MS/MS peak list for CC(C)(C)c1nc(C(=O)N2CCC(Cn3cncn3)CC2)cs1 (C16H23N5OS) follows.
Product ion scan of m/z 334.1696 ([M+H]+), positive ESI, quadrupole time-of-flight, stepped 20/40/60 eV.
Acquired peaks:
83.991 | 2 C3H2NS+; 98.097 | 3 C6H12N+; 111.986 | 6 C4H2NOS+; 168.049 | 100 C8H10NOS+; 186.059 | 3
265.138 | 30 C14H21N2OS+; 334.171 | 59 C16H24N5OS+
